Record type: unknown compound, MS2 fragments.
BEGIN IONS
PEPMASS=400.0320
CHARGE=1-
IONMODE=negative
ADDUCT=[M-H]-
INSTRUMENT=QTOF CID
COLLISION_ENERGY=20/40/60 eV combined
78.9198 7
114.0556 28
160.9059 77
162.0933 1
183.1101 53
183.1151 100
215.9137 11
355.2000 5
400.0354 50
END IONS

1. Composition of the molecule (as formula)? C15H20BrN3O3S
2. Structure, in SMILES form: O=C(NCc1cc(Br)cs1)N1CCN(C(=O)C2CCCO2)CC1
3. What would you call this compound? N-[(4-bromothiophen-2-yl)methyl]-4-(oxolane-2-carbonyl)piperazine-1-carboxamide
